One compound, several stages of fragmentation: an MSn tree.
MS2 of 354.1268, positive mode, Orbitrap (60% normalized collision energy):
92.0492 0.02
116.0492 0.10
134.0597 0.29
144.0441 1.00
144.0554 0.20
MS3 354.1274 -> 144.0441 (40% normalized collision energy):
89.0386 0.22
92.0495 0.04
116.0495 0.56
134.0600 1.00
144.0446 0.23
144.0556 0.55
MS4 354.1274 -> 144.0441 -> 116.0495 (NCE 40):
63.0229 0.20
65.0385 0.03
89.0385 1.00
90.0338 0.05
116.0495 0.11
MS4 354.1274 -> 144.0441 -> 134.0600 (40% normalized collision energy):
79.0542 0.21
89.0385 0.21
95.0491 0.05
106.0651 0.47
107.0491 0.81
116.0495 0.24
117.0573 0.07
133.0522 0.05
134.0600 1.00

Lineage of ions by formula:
C19H20N3O2S+ -(C10H14N2OS)-> C9H6NO+ -(CO)-> C8H6N+
{"adduct": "[M+H]+", "formula": "C19H19N3O2S", "smiles": "O=C(Cc1ccsc1)NC1CCN(C(=O)c2ccc3cc[nH]c3c2)C1"}
